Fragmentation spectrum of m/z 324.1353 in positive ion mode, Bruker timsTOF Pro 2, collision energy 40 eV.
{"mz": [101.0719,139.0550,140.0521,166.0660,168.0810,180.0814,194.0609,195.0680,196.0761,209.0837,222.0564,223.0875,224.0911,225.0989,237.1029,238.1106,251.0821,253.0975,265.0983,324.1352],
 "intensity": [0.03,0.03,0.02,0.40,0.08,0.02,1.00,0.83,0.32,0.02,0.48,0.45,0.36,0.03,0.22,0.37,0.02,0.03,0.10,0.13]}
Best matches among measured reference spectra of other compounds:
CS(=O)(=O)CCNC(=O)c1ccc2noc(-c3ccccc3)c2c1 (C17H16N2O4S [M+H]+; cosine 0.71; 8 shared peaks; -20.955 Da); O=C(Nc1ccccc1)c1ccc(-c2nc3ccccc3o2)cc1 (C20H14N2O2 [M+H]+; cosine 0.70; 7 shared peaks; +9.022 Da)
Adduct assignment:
[M+H]+
Identify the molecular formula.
C18H17N3O3
Proposed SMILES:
CNC(=O)CN(C)C(=O)c1cc(-c2ccco2)nc2ccccc12
